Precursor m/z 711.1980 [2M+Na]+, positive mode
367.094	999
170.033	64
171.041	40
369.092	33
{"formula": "C17H17ClN4O2", "smiles": "O=c1cc(CN2CCOC(c3ccc(Cl)cc3)C2)[nH]c2ccnn12", "name": "5-{[2-(4-chlorophenyl)morpholin-4-yl]methyl}-4H,7H-pyrazolo[1,5-a]pyrimidin-7-one", "instrument": "Bruker timsTOF Pro 2", "collision_energy": "60 eV", "ccs": "290.7"}
